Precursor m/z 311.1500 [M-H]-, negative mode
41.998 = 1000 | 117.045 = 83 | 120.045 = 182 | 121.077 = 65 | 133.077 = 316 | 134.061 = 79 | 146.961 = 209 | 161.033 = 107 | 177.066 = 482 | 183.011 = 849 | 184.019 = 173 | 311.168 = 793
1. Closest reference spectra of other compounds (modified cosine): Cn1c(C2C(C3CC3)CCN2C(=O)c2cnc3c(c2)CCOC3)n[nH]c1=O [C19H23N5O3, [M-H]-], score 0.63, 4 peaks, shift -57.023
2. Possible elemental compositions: C16H24O6 (0.0 ppm), C10H25N4O5P (+3.3 ppm), C15H19F3N4 (+3.5 ppm), C17H20N4O2 (-4.3 ppm); 18 CHNOPSFCl formulas within 5 ppm
3. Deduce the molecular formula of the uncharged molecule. C17H20N4O2
4. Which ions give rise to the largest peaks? 177.066 C9H9N2O2-, 133.077 C8H9N2-, 41.998 CNO-
5. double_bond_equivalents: 10
6. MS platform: Orbitrap ID-X
7. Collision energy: NCE 45%
